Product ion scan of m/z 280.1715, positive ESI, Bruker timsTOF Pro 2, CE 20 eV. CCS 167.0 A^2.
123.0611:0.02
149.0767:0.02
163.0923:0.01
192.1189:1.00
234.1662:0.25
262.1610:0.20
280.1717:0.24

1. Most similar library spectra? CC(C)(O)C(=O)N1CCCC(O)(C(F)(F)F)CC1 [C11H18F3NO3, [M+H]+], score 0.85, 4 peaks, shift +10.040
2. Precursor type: [M+H]+
3. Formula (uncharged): C16H22FNO2
4. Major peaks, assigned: 262.1610 C16H21FNO+, 234.1662 C15H21FN+, 192.1189 C12H15FN+
5. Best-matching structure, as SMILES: CC(C)(O)C(=O)N1CCCC(c2ccc(F)cc2)CC1
6. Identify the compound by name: 1-[4-(4-fluorophenyl)azepan-1-yl]-2-hydroxy-2-methylpropan-1-one
